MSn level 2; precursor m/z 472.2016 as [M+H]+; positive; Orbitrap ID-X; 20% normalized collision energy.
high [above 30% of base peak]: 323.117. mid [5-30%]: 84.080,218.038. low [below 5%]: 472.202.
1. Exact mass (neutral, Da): 471.1940
2. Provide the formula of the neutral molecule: C23H29N5O4S
3. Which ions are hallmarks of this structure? 84.080 = tetrahydropyridinium (piperidine type)
4. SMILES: N1(S(=O)(=O)c2ccc3c(c2)nnn3CCOC)CCCCC1C(=O)Nc1ccccc1CC
5. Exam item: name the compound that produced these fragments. N-(2-ethylphenyl)-1-{[1-(2-methoxyethyl)-1H-1,2,3-benzotriazol-5-yl]sulfonyl}piperidine-2-carboxamide
